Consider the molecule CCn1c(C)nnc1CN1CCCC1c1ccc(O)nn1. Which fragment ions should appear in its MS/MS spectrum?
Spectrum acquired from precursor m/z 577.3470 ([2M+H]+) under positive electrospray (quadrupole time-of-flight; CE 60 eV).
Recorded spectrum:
97.0403   3 [C4H5N2O+]
147.0566   4 [C8H7N2O+]
149.0720   18 [C8H9N2O+]
150.0665   6 [C7H8N3O+]
178.0985   100 [C9H12N3O+]
